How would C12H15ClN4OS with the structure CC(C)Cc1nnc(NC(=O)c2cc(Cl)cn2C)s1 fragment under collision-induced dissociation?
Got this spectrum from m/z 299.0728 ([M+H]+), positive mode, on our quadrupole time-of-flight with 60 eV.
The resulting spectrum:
72.9847:7
78.0345:48 (C5H4N+)
79.0422:25 (C5H5N+)
87.0002:82
100.9801:5
111.9950:8 (C5H3ClN+)
114.0108:75 (C5H5ClN+)
142.0058:100 (C6H5ClNO+)
CCS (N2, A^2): 170.8
